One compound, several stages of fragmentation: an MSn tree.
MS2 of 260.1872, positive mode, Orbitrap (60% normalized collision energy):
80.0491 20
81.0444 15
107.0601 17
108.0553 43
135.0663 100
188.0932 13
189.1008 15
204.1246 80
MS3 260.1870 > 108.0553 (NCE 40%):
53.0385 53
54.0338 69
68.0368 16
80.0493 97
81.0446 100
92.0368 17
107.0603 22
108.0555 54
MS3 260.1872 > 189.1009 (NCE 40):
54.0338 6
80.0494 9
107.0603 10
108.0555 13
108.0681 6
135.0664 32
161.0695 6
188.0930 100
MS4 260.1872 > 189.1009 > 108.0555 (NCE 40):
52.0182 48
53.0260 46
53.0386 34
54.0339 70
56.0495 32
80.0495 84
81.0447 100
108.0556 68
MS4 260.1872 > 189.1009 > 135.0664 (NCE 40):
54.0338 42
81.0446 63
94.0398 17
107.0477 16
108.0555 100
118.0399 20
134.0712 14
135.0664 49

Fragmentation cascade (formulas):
C14H22N5+ -(C5H11)-> C9H11N5+
Which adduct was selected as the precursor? [M+H]+. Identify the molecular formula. C14H21N5. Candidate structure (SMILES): CC(C)c1nccc(Nc2cnn(C(C)(C)C)c2)n1.
